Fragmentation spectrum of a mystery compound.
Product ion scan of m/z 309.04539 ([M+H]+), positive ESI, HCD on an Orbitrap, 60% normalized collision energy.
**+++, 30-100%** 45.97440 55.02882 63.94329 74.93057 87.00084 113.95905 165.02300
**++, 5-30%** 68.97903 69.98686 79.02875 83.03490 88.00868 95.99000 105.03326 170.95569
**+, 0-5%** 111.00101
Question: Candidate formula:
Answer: C8H8N10S2
Question: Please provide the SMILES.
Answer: Cn1nnnc1Sc1ccc(Sc2nnnn2C)nn1
